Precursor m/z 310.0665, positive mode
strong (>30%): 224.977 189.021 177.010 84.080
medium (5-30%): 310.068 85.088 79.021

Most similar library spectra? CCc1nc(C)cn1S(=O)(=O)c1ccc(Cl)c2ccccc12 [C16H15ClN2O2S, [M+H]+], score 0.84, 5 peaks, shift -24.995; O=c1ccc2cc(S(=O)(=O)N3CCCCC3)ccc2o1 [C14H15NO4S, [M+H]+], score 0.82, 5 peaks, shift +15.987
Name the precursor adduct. [M+H]+
Formulas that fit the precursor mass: C7H18Cl2FN5OS (-0.3 ppm), C15H16ClNO2S (+0.6 ppm), C13H12FN3O3S (+2.9 ppm), C18H9F2NO2 (-2.9 ppm), C10H11ClF3N5O (-3.9 ppm); 32 CHNOPSFCl formulas within 5 ppm
Q: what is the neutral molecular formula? C15H16ClNO2S
Anyone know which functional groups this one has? sulfonamide; benzene ring; piperidine; aryl chloride
Proposed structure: O=S(=O)(c1ccc(Cl)c2ccccc12)N1CCCCC1
Instrument: Orbitrap ID-X
Energy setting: 30% (normalized)
